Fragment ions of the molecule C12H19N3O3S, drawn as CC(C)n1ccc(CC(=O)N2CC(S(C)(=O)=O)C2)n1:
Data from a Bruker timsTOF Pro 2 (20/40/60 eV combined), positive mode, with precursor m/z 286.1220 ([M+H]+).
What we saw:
{"mz_array": [81.045, 109.040, 123.092, 136.043, 151.087, 244.075, 286.122],
 "intensity_array": [100, 21, 65, 33, 82, 4, 67],
 "ion": ["C4H5N2+", "C5H5N2O+", "C7H11N2+", "C4H10NO2S+", "C8H11N2O+", "C9H14N3O3S+", "C12H20N3O3S+"]}
